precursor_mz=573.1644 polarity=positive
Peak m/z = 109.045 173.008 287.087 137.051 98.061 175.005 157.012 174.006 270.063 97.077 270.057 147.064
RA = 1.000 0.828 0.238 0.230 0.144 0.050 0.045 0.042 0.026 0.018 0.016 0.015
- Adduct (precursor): [2M+H]+
- Proposed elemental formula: C12H15FN2O3S
- Give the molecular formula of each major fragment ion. 157.012 C7H6FOS+, 109.045 C7H6F+, 98.061 C5H8NO+
- Characteristic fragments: 109.045 = fluorobenzyl
- Functional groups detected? lactam, sulfonamide, benzene ring, aryl fluoride
- Deduced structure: Cc1cc(S(=O)(=O)NC2CCC(=O)NC2)ccc1F
- MS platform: Bruker timsTOF Pro 2
- Collision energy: 60 eV
- Collision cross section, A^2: 222.2
